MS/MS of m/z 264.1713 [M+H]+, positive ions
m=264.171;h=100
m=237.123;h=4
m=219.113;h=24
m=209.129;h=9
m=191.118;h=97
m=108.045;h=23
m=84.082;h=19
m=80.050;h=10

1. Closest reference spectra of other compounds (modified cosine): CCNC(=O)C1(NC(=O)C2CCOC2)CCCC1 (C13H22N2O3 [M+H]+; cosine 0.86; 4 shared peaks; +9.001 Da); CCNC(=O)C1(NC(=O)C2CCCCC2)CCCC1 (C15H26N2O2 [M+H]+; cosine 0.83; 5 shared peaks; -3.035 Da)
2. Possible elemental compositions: C7H21N9S (-0.1 ppm), C11H22FN3O3 (-1.9 ppm), C14H21N3O2 (+2.5 ppm), C13H26ClNO2 (-4.5 ppm); 7 CHNOPSFCl formulas within 10 ppm
3. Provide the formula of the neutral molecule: C14H21N3O2
4. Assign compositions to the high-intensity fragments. 219.113 C12H15N2O2+, 191.118 C11H15N2O+, 108.045 C6H6NO+, 84.082 C5H10N+, 80.050 C5H6N+
5. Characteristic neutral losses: C2H7N (dimethylamine or ethylamine) to 219.113
6. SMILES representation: CCC(C)C(=O)NCc1ccc(C(=O)N(C)C)nc1
7. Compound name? N,N-dimethyl-5-[(2-methylbutanamido)methyl]pyridine-2-carboxamide
8. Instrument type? Bruker timsTOF Pro 2
9. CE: 20/40/60 eV combined
10. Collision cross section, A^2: 167.5
